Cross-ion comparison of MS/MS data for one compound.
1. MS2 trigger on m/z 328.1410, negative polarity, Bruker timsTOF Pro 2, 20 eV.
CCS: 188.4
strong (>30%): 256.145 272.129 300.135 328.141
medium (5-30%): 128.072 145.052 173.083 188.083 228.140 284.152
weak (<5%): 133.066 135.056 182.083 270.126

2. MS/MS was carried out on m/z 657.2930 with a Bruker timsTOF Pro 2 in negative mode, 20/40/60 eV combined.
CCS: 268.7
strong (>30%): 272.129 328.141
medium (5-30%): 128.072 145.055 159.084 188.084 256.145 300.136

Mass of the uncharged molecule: 329.1483 from 328.1410 as [M-H]-; 329.1501 from 657.2930 as [2M-H]-.
- Molecular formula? C16H19N5O3
- Assign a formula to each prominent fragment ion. from the [2M-H]- precursor, 328.141 C16H18N5O3-; 128.072 C6H10NO2-
- SMILES: CC(C(=O)N1CCC(C)(C(=O)O)C1)n1nnc(-c2ccccc2)n1
